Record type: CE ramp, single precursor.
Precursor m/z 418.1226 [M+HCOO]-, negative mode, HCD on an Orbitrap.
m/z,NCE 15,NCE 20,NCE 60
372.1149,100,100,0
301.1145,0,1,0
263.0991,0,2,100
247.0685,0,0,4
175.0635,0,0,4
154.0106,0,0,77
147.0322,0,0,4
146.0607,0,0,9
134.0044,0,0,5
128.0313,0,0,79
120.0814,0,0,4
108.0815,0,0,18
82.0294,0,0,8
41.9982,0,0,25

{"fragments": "372.1149 C19H16F2N3O3-, 154.0106 C7H2F2NO-, 108.0815 C7H10N-, 41.9982 CNO-", "formula": "C19H17F2N3O3", "smiles": "C(#C)CNC(=O)C(=O)c1c(C)c(C(=O)Nc2ccc(F)c(F)c2)n(C)c1C", "name": "GLP-26"}
